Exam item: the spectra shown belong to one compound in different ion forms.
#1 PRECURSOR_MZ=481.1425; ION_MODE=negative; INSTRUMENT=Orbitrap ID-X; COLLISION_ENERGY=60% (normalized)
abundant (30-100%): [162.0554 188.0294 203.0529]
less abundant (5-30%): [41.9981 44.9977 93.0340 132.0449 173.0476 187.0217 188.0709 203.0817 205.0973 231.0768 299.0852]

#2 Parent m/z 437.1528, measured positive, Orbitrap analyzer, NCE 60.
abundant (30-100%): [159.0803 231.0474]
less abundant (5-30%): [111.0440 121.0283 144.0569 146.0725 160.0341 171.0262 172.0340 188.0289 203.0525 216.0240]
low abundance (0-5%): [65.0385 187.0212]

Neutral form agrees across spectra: 436.1443 from 481.1425 as [M+HCOO]-, 436.1455 from 437.1528 as [M+H]+.
formula	C24H24N2O4S
fragments	from the [M+H]+ precursor, 231.0474 C13H11O2S+, 203.0525 C12H11OS+, 159.0803 C11H11O+, 146.0725 C10H10O+, 121.0283 C7H5O2+
smiles	COc1ccc(-c2cc(C(=O)N3CCN(C(=O)c4cccc(O)c4)CC3)sc2C)cc1
